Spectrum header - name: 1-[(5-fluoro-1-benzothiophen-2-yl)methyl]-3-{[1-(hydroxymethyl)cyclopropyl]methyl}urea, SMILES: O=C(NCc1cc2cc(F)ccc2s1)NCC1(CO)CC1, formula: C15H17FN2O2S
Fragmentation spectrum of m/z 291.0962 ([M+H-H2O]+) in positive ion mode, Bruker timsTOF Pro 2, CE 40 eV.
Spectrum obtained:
165.017=1.00[C9H6FS+] 84.081=0.07[C5H10N+] 167.014=0.06 67.054=0.04[C5H7+]
